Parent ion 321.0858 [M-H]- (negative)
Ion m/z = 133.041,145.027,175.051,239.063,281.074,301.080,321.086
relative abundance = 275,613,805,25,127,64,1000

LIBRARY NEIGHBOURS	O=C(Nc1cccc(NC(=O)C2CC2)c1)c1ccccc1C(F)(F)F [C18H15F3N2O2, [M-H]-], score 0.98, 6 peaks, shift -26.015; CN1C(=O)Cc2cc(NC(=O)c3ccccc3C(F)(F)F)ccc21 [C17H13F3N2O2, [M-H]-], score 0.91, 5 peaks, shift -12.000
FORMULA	C16H13F3N2O2
FRAGMENTS	301.080 C16H11F2N2O2-; 281.074 C16H10FN2O2-; 175.051 C9H7N2O2-; 145.027 C7H4F3-; 133.041 C7H5N2O-
GROUPS	amide, benzene ring, trifluoromethyl
SMILES	CC(=O)Nc1cccc(NC(=O)c2ccccc2C(F)(F)F)c1
INSTRUMENT	Bruker timsTOF Pro 2
COLLISION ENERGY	stepped 20/40/60 eV
CCS	172.1
